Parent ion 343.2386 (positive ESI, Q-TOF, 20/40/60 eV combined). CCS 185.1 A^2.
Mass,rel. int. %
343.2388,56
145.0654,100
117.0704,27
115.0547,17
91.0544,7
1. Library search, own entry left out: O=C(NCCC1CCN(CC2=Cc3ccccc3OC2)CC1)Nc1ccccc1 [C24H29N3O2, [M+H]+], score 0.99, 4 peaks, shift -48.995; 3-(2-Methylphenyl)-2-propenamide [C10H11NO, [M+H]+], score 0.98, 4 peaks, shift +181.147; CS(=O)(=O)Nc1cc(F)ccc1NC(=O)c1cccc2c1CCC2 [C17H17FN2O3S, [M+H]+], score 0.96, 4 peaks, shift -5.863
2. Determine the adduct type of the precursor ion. [M+H]+
3. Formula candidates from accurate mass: C18H31FN2O3 (-1.6 ppm), C21H30N2O2 (+1.7 ppm), C19H35O3P (-3.1 ppm), C10H30N8O5 (-7.6 ppm), C18H31F5 (-9.6 ppm); 21 CHNOPSFCl formulas within 10 ppm
4. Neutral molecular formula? C21H30N2O2
5. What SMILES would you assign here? c1cc(C(=O)N2CCC(CCN3CCOCC3)CC2)cc2c1CCC2
